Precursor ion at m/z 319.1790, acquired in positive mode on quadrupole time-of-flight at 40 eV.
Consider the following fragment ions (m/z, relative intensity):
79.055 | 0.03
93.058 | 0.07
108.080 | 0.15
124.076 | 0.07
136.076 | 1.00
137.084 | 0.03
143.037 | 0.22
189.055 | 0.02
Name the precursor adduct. [M+Na]+. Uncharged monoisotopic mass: 296.1889. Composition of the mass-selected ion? C19H24N2NaO+. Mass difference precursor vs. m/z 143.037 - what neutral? C10H19NNa. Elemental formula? C19H24N2O. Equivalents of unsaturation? 9. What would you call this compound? N-[3-({[(4-methylphenyl)methyl]amino}methyl)phenyl]butanamide. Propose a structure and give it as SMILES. c1cc(C)ccc1CNCc1cccc(NC(=O)CCC)c1.
